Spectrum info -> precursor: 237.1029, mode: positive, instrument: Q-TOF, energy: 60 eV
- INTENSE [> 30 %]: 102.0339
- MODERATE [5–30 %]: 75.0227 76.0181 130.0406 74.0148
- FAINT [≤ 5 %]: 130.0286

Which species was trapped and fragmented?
[M+H]+
Which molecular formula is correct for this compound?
C15H12N2O
Identify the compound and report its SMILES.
Cc1ccc(NC(=O)c2cccc(C#N)c2)cc1
